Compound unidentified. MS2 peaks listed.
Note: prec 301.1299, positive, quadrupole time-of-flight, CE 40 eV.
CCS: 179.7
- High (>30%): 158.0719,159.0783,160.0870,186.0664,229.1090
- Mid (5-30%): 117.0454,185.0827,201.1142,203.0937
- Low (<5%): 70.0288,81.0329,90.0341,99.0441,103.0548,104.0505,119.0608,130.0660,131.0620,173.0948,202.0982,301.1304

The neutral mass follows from [M+H]+ as 301.1299 - 1.0073 = 300.1226 Da.
36 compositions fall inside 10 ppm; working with C15H16N4O3 (+1.3 ppm; RDBE 10).
Main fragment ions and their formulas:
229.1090 C12H13N4O+, loss of C3H4O2
203.0937 C10H11N4O+, loss of C5H6O2
201.1142 C11H13N4+, loss of C4H4O3
186.0664 C10H8N3O+, loss of C5H9NO2
185.0827 C10H9N4+, loss of C5H8O3
160.0870 C9H10N3+, loss of C6H7NO3
158.0719 C9H8N3+, loss of C6H9NO3
Bond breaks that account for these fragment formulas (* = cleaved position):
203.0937 *NC(=O)c1ccc(-c2nnc(C)[nH]2)cc1
186.0664 *C(=O)c1ccc(-c2nnc(C)[nH]2)cc1
160.0870 *c1ccc(-c2nnc(C)[nH]2)cc1
158.0719 *c1ccc(-c2nnc(C)[nH]2)cc1
Pretty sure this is c1(-c2ccc(C(=O)NC3CC(C(=O)O)C3)cc2)nnc(C)[nH]1 - formula checks out as C15H16N4O3.
